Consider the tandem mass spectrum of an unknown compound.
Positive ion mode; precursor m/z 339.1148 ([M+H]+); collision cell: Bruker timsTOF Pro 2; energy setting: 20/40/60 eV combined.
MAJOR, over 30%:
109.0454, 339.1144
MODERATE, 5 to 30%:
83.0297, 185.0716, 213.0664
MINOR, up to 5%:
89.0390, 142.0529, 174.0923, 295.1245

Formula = C19H15FN2O3
Smiles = c1(F)cccc(COC(=O)c2nn(-c3ccccc3)c(C)cc2=O)c1
